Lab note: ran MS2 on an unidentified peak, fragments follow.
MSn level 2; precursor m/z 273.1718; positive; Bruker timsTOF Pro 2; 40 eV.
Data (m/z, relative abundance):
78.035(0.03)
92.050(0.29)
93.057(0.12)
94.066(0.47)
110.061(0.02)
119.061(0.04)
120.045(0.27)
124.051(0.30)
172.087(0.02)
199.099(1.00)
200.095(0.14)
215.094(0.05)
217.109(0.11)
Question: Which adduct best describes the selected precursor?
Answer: [M+H]+
Question: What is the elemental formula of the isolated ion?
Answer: C15H21N4O+
Question: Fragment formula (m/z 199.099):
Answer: C11H11N4+
Question: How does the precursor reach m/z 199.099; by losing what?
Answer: C4H10O
Question: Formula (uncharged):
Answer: C15H20N4O
Question: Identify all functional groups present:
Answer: amide; pyridine; pyrazole
Question: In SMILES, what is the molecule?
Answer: n1c(NC(=O)c2cncc(C)c2)cc(C)n1C(C)CC
